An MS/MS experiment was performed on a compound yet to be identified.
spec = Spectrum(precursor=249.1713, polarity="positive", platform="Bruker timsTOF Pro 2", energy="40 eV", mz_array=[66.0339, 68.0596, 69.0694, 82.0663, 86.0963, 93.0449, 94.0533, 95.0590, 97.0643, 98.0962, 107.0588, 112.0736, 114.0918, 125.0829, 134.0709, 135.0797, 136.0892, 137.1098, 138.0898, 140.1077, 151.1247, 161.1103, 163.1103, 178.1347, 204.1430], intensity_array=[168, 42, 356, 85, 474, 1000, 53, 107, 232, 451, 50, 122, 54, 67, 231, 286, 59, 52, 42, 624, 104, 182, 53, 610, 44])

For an [M+H]+ ion, the uncharged species has mass 249.1713 - 1.0073 = 248.1640 Da.
Candidate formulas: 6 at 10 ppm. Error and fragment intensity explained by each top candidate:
C13H20N4O +1.3 ppm, 80%
C10H21FN4O2 -3.3 ppm, 42%
C11H25N2O2P -5.4 ppm, 34%
The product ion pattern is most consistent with C13H20N4O (mass error +1.3 ppm, RDBE 6).
Peak-by-peak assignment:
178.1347 C10H16N3+, loss of C3H5NO
140.1077 C8H14NO+, loss of C5H7N3
98.0962 C6H12N+, loss of C7H9N3O
93.0449 C5H5N2+, loss of C8H16N2O
86.0963 C5H12N+, loss of C8H9N3O
Fragment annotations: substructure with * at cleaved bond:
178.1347 *N(Cc1cncnc1)C(*)(C)CCC
140.1077 *CCNC(=O)C(*)(C)CCC
93.0449 *Cc1cncnc1
ID: CCCC1(C)C(=O)NCCN1Cc1cncnc1  FORMULA: C13H20N4O
